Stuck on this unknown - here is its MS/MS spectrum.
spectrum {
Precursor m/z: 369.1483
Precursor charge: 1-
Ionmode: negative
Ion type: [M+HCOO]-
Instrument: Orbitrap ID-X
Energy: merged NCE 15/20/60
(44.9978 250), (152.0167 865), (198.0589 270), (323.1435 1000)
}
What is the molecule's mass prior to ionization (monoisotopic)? 324.1508. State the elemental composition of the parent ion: C17H25N2O5S-. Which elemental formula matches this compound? C16H24N2O3S. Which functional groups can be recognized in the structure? ester, urea, thiophene. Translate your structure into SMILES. CCOC(=O)c1c(NC(=O)NC2CCCCC2)sc(C)c1C.
